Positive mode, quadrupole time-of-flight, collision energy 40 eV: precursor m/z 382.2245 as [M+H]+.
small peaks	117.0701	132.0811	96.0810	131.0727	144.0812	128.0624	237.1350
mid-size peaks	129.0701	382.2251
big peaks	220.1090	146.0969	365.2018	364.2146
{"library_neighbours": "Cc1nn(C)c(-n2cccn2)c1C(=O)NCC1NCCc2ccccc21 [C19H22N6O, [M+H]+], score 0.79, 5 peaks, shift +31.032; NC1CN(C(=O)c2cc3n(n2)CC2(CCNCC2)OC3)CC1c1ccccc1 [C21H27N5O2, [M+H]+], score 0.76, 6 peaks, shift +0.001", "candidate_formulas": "C21H27N5O2 (+2.0 ppm), C13H28F5N5O2 (+2.4 ppm), C18H33F2NO3S (+6.0 ppm), C19H37Cl2NO2 (-7.6 ppm), C15H32ClN5O4 (+7.7 ppm); 36 CHNOPSFCl formulas within 10 ppm", "formula": "C21H27N5O2", "fragments": "365.2018 C21H25N4O2+, 220.1090 C11H14N3O2+, 146.0969 C10H12N+", "smiles": "O=C(NCC1NCCc2ccccc21)c1cc2n(n1)CC1(CCNCC1)OC2"}
